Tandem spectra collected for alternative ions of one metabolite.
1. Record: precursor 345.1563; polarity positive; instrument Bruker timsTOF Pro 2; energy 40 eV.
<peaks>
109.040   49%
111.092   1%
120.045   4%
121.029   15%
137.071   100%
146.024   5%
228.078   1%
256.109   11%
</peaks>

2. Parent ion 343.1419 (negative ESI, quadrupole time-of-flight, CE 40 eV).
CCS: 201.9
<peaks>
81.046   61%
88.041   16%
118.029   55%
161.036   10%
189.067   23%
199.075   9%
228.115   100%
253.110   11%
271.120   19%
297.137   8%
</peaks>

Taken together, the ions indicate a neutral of 344.1490 from 345.1563 as [M+H]+, 344.1492 from 343.1419 as [M-H]-.
Question: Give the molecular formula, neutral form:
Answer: C17H20N4O4
Question: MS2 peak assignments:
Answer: from the [M+H]+ precursor, 256.109 C14H14N3O2+; 146.024 C8H4NO2+; 137.071 C7H9N2O+; 120.045 C7H6NO+; 109.040 C5H5N2O+
Question: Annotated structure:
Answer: CCn1nc(C)cc1C(=O)Nc1ccc(C(=O)NC(C)C(=O)O)cc1
